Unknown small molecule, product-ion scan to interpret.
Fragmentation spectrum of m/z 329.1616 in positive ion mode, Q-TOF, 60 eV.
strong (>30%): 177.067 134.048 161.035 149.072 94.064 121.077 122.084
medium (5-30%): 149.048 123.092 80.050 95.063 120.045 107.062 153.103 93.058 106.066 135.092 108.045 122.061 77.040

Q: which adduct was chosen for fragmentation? [M+H]+
Monoisotopic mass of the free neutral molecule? 328.1535
Determine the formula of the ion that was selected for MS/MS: C17H21N4O3+
Annotated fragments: 177.067 C9H9N2O2+; 161.035 C8H5N2O2+; 149.072 C8H9N2O+; 134.048 C7H6N2O+; 123.092 C7H11N2+; 122.084 C7H10N2+; 121.077 C7H9N2+; 80.050 C5H6N+
Note: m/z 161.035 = C8H5N2O2+
Loss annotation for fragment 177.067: C8H12N2O
Q: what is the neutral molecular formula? C17H20N4O3
Ring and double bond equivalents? 10
What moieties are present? aniline nitrogen, benzene ring, pyrazole
What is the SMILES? N(CC1CCOC1c1ccnn1C)c1cccc2c1oc(=O)n2C
